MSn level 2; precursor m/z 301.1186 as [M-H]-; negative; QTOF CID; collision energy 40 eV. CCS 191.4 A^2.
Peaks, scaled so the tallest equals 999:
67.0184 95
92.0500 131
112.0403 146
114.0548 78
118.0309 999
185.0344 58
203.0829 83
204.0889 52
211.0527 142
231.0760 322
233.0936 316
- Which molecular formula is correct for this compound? C16H18N2O4
- Putative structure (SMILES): CCC(CO)NC(=O)c1ccc(NC(=O)c2ccco2)cc1
